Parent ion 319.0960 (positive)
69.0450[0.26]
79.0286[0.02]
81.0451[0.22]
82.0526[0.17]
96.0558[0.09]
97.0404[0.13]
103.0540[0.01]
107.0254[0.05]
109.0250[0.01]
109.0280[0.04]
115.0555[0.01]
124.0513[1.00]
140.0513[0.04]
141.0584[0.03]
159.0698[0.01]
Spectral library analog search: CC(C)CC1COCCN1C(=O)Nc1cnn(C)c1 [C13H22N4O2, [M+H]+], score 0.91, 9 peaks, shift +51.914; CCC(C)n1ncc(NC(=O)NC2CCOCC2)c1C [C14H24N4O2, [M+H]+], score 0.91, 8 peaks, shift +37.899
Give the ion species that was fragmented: [M+H]+
Candidate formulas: C10H12F2N6O4 (-0.3 ppm), C15H15ClN4O2 (+1.2 ppm), C8H17F2N4O5P (-5.5 ppm); 76 CHNOPSFCl formulas within 10 ppm
MolecularFormula: C15H15ClN4O2
What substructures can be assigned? amide, benzene ring, pyrazole, aryl chloride
SMILES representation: Cn1cc(NC(=O)C(=O)N2CCc3ccc(Cl)cc3C2)cn1
MS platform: Bruker timsTOF Pro 2
CE: 60 eV
Collision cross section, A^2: 186.0
